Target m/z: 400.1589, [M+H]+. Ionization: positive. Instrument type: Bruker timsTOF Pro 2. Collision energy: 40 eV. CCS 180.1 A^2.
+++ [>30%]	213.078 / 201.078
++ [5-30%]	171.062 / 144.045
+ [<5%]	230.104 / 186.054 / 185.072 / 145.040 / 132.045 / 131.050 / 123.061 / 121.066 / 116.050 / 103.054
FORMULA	C20H19F2N5O2
GROUPS	secondary amine, benzene ring, pyrimidine
SMILES	CC(NCc1nnc2n(C)c(=O)c3ccccc3n12)c1cccc(OC(F)F)c1
